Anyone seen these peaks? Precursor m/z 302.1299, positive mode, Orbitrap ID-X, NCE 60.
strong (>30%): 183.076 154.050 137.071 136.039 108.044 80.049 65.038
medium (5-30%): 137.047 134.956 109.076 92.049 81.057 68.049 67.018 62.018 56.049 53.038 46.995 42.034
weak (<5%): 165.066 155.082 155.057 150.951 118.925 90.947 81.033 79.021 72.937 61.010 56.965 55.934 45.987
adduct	[M+H]+
formula	C16H16FN3O2
smiles	Cc1nn(C)c(=O)c(C(=O)N2CCc3cccc(F)c32)c1C
